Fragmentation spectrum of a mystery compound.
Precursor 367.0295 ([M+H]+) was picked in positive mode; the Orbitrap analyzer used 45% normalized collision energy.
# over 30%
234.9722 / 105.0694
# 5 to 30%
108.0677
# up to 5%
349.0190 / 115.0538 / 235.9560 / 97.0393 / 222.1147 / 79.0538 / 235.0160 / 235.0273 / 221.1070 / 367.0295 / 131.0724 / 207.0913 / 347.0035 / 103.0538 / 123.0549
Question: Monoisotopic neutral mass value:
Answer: 366.0229
Question: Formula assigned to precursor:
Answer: C15H16IN2O+
Question: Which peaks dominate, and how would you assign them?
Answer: 349.0190 C15H14IN2+; 234.9722 C6H8IN2+; 108.0677 C6H8N2+; 105.0694 C8H9+
Question: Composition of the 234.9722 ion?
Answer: C6H8IN2+
Question: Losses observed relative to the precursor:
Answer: H2O (water) to 349.0190
Question: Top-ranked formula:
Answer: C15H15IN2O
Question: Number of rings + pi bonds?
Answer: 9
Question: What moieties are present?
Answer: amide, benzene ring, pyridine
Question: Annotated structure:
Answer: Cc1ccccc1CC(=O)Nc1ccc(I)c(C)n1
